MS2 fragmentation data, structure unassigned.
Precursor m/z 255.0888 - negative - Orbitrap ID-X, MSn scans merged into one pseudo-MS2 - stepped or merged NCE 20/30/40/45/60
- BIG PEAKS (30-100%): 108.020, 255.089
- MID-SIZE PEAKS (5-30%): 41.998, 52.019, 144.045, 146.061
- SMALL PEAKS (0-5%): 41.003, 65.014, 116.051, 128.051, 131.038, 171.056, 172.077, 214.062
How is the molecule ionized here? [M-H]-. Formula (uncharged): C13H12N4O2. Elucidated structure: O=C1CCc2cc(C(=O)Nc3ccn[nH]3)ccc2N1.
